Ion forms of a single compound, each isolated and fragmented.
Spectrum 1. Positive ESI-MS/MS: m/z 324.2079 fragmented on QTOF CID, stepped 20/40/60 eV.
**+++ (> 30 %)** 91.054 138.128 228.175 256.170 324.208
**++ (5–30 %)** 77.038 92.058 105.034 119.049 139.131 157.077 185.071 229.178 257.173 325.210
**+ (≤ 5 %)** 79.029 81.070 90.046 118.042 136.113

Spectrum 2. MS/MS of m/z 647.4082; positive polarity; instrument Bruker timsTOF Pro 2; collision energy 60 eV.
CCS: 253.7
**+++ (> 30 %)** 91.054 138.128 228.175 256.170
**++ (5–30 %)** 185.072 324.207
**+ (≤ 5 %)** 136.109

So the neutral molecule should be 323.2006 from 324.2079 as [M+H]+, 323.2005 from 647.4082 as [2M+H]+.
Molecular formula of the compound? C20H25N3O. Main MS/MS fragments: from the [2M+H]+ precursor, 256.170 C17H22NO+; 228.175 C16H22N+; 185.072 C11H9N2O+; 138.128 C9H16N+; 91.054 C7H7+. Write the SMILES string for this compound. n1cccn1Cc1ccc(C(=O)N2CCCC3CCCCC32)cc1. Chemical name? 1-{4-[(1H-pyrazol-1-yl)methyl]benzoyl}-decahydroquinoline.
